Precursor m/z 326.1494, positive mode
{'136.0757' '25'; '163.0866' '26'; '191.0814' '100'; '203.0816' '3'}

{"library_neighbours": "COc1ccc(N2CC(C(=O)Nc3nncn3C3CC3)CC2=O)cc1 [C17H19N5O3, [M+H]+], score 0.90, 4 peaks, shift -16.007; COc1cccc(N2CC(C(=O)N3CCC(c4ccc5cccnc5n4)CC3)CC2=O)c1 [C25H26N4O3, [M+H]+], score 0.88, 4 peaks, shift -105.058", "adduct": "[M+H]+", "formula": "C18H19N3O3", "groups": "amide; lactam; methoxy; benzene ring; pyridine", "smiles": "COc1ccc(N2CC(C(=O)Nc3cc(C)ccn3)CC2=O)cc1", "instrument": "Orbitrap ID-X", "collision_energy": "NCE 30"}
